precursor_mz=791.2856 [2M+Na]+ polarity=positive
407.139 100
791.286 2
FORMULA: C18H22F2N2O5
PRECURSOR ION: C36H44F4N4NaO10+
INSTRUMENT: Bruker timsTOF Pro 2
COLLISION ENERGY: 20 eV
CCS: 265.5
